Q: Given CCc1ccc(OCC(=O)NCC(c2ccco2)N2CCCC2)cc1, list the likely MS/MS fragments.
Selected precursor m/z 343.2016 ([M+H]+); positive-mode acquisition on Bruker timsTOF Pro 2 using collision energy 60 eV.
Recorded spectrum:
peakList = {72.081: 0.065, 77.039: 0.553, 79.055: 0.729, 80.050: 0.058, 81.034: 0.069, 91.055: 0.199, 94.065: 0.163, 95.050: 0.062, 103.055: 0.448, 104.050: 0.171, 105.070: 1.000, 107.049: 0.174, 107.086: 0.116, 122.061: 0.358, 133.077: 0.086, 135.081: 0.124}
